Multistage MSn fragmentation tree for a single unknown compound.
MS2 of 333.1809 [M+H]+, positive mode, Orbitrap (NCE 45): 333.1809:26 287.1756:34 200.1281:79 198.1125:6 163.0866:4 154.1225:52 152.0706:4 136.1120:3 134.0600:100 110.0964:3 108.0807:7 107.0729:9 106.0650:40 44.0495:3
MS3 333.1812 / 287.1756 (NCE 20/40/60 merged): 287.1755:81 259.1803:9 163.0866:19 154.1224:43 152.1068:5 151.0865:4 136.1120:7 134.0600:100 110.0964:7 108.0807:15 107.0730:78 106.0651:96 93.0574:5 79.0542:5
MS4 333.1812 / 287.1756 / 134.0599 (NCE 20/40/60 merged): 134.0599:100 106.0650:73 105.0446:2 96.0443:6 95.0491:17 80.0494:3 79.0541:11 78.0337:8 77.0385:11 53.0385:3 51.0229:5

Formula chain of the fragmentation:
C18H25N2O4+, minus CH2O2 gives C17H23N2O2+, minus C9H15NO gives C8H8NO+
{"formula": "C18H24N2O4", "smiles": "Cc1ccncc1CC(=O)N1CCC(C2CCC(C(=O)O)O2)CC1"}
